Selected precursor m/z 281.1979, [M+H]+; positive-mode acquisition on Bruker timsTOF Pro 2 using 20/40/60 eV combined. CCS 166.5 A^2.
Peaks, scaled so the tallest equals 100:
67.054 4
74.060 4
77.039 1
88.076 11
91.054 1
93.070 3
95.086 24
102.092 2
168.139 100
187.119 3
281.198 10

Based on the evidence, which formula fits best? C14H24N4O2. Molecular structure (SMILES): CN(C)c1noc(CN(CCO)C2CC3CCC2C3)n1.
